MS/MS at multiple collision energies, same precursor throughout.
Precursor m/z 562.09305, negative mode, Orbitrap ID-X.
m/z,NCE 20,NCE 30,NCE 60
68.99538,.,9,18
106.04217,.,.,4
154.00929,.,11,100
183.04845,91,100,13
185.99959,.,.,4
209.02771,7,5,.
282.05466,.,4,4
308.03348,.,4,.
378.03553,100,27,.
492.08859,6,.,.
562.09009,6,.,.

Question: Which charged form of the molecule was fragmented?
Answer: [M-H]-
Question: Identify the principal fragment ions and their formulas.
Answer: 183.04845 C9H11O2S-; 68.99538 CF3-
Question: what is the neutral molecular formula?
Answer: C25H20F7NO4S
Question: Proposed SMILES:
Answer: CCS(=O)(=O)c1ccc(CC(=O)Nc2ccc(-c3ccc(C(O)(C(F)(F)F)C(F)(F)F)cc3F)cc2)cc1
